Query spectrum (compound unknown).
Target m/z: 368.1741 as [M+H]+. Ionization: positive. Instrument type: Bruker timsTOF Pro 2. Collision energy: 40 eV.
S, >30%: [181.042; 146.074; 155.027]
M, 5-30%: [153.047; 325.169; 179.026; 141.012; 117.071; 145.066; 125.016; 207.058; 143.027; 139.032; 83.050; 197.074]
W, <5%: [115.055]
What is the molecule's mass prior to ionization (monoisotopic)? 367.1663. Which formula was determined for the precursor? C18H27ClN3O3+. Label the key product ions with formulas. 325.169 C17H26ClN2O2+, 181.042 C10H10ClO+, 179.026 C10H8ClO+, 155.027 C8H8ClO+, 153.047 C9H10Cl+. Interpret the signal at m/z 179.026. C10H8ClO+. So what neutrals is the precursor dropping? CHNO (isocyanic acid) to 325.169. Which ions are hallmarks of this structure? 125.016 = chlorobenzyl. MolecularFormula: C18H26ClN3O3. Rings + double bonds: 7. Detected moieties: tertiary amine; urea; benzene ring; aryl chloride. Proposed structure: NC(=O)N1CCCN(Cc2cc(Cl)ccc2OCC2CCCO2)CC1. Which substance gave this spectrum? 4-({5-chloro-2-[(oxolan-2-yl)methoxy]phenyl}methyl)-1,4-diazepane-1-carboxamide.
